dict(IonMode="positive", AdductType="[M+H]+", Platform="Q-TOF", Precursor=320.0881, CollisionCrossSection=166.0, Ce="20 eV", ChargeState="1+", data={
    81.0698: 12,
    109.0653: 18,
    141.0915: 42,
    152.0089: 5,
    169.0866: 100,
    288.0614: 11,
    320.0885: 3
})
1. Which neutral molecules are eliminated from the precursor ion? CH4O (methanol) to 288.0614
2. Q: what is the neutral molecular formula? C12H15F2N3O3S
3. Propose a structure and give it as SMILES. O(C)C(=O)C1CCCC(C(=O)Nc2nnc(C(F)F)s2)C1
4. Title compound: methyl 3-{[5-(difluoromethyl)-1,3,4-thiadiazol-2-yl]carbamoyl}cyclohexane-1-carboxylate
